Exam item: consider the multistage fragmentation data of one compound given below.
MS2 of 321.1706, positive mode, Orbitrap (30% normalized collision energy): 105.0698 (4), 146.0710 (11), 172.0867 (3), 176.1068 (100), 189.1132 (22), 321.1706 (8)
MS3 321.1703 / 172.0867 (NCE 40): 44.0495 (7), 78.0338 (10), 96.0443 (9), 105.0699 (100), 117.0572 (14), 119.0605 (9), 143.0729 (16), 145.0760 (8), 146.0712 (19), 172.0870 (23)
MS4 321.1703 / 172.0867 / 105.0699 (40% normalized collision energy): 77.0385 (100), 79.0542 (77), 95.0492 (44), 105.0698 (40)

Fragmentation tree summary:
C19H21N4O+, minus C9H11NO gives C10H10N3+, minus C2HN3 gives C8H9+
1. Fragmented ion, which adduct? [M+H]+
2. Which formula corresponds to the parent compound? C19H20N4O
3. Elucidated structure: Cc1cccc(CC(=O)NCCn2ccc(-c3ccccn3)n2)c1
